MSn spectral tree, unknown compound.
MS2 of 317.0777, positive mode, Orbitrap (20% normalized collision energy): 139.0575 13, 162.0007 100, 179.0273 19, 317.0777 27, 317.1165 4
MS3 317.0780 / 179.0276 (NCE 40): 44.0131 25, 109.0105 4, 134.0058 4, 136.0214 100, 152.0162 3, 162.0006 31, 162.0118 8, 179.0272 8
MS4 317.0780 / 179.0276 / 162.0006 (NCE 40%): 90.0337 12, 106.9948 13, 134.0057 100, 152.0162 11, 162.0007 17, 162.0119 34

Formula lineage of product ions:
C16H17N2OS2+, minus C8H10S gives C8H7N2OS+, minus H3N gives C8H4NOS+
Question: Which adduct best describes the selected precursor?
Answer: [M+H]+
Question: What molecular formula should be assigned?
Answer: C16H16N2OS2
Question: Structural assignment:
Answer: CC(C)(CNC(=O)c1ccc2ncsc2c1)c1ccsc1
